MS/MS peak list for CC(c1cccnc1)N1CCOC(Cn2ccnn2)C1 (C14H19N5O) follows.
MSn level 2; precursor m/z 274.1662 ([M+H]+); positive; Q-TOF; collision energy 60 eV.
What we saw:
mz,intensity
77.0395,270
78.0349,398
79.0548,103
80.0502,99
93.0581,66
100.0763,45
106.0661,999
108.0817,44
Ion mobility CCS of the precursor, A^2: 155.9
